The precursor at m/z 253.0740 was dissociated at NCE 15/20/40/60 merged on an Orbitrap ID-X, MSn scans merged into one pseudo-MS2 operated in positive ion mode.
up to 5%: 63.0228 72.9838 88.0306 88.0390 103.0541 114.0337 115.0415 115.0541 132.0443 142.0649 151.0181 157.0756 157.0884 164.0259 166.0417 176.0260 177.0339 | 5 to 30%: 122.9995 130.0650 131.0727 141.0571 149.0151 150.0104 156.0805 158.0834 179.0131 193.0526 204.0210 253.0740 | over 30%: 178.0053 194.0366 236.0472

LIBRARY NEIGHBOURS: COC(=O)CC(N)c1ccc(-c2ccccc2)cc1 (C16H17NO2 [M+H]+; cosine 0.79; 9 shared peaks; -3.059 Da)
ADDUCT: [M+H]+
FORMULA: C12H13ClN2O2
DIAGNOSTIC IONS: 130.0650 = indolylmethyl (quinolinium)
SMILES: COC(=O)C(N)Cc1c[nH]c2c(Cl)cccc12
